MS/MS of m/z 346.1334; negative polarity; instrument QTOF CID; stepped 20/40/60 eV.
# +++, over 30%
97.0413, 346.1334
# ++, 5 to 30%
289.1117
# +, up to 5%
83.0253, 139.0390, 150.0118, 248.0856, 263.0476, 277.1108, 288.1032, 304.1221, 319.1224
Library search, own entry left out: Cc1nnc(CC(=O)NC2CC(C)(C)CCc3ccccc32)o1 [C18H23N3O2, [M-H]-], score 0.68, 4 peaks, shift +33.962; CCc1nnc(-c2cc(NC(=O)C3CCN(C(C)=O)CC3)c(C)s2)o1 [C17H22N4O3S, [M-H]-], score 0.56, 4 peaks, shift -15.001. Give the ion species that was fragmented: [M-H]-. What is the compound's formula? C18H22ClN3O2. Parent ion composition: C18H21ClN3O2-. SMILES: Cc1nnc(CC(=O)NC(c2cccc(Cl)c2)C2CCCCC2)o1. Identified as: N-[(3-chlorophenyl)(cyclohexyl)methyl]-2-(5-methyl-1,3,4-oxadiazol-2-yl)acetamide.
